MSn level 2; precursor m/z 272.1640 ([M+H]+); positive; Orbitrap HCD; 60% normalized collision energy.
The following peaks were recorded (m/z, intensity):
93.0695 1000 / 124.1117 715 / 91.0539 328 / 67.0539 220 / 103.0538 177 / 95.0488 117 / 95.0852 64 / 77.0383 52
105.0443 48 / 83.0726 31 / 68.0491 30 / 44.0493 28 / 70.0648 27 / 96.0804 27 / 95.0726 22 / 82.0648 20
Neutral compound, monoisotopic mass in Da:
271.1572
What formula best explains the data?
C17H21NO2
Which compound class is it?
Alkaloids and derivatives / Tropane alkaloids
Which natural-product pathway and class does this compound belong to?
Alkaloids; Ornithine alkaloids; Tropane alkaloids
Give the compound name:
Atropamine (Apoatropin)
Can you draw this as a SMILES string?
C=C(C(=O)OC1CC2CCC(C1)N2C)c1ccccc1
In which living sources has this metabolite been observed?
Physochlaina alaica, Duboisia myoporoides, Datura stramonium, Datura inoxia and 6 more
